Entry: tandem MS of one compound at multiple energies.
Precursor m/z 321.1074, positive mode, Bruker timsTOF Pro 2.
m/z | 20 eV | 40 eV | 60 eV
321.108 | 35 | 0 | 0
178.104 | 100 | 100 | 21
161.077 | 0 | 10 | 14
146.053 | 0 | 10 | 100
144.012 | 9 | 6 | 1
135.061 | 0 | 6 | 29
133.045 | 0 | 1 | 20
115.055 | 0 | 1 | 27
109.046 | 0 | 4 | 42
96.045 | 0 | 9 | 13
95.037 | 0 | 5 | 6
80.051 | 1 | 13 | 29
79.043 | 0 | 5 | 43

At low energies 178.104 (C11H13FN+) dominates the spectrum; 146.053 (C10H7F+) does so at high energies.
ADDUCT: [M+H]+
FRAGMENTS: 178.104 C11H13FN+; 161.077 C11H10F+; 146.053 C10H7F+; 135.061 C9H8F+; 133.045 C9H6F+; 109.046 C7H6F+
FORMULA: C16H17FN2O2S
SMILES: CC1CC(c2ccc(F)cc2)CN1S(=O)(=O)c1cccnc1
